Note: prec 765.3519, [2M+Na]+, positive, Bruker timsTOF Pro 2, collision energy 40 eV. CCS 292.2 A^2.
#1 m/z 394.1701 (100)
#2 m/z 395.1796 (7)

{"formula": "C18H24F3N3O2", "smiles": "C1CCCC1COC1CCN(C(=O)Nc2cc(C(F)(F)F)ccn2)CC1"}
